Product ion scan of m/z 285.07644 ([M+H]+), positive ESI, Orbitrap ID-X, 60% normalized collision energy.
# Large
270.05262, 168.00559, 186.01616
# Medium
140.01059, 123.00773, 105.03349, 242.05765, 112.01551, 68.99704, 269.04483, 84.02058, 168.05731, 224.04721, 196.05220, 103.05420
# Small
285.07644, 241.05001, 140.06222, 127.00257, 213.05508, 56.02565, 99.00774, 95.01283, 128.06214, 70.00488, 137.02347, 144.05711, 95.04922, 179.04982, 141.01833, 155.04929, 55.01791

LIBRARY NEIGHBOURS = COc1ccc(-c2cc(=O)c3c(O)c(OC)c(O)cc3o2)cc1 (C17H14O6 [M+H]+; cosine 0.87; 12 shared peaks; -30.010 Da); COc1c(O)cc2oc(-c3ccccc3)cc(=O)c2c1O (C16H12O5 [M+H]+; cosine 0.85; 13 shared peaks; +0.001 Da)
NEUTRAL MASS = 284.0685
FORMULA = C16H12O5
FRAGMENTS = 270.05262 C15H10O5+; 269.04483 C15H9O5+; 242.05765 C14H10O4+; 241.05001 C14H9O4+; 224.04721 C14H8O3+
NP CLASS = Shikimates and Phenylpropanoids; Flavonoids; Flavones
GROUPS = phenol, methoxy, benzene ring
NAME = Negletein
SMILES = c1ccc(-c2cc(=O)c3c(O)c(O)c(OC)cc3o2)cc1
